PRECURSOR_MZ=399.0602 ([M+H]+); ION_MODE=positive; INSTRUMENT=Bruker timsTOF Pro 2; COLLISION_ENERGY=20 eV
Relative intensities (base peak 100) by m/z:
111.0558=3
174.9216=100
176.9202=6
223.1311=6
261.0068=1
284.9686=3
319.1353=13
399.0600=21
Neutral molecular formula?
C14H19BrN6OS
Tentative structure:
NCCn1cc(C(=O)N2CCN(Cc3ccc(Br)s3)CC2)nn1
